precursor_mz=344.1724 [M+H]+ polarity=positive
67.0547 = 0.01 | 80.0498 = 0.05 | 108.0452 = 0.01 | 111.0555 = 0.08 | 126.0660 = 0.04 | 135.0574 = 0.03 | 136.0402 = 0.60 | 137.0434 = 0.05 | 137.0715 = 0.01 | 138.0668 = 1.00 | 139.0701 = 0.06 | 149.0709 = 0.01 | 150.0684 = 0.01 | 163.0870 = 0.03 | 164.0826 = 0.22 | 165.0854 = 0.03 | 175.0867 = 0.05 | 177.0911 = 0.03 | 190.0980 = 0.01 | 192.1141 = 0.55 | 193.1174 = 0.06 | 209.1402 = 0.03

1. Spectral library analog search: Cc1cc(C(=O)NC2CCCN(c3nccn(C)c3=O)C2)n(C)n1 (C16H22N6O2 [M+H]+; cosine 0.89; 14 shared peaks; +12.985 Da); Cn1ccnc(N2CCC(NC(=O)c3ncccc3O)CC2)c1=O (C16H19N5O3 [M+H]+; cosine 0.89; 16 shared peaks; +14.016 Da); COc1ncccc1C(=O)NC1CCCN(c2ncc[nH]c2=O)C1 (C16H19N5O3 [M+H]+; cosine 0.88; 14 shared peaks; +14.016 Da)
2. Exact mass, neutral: 343.1644
3. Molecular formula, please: C17H21N5O3
4. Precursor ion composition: C17H22N5O3+
5. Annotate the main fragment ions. 192.1141 C10H14N3O+, 164.0826 C8H10N3O+, 138.0668 C6H8N3O+, 136.0402 C7H6NO2+, 111.0555 C5H7N2O+
6. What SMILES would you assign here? Cc1ccnc(O)c1C(=O)NC1CCN(c2nccn(C)c2=O)CC1
7. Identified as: 2-hydroxy-4-methyl-N-[1-(4-methyl-3-oxo-3,4-dihydropyrazin-2-yl)piperidin-4-yl]pyridine-3-carboxamide
8. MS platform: Bruker timsTOF Pro 2
9. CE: 40 eV
10. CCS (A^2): 176.7
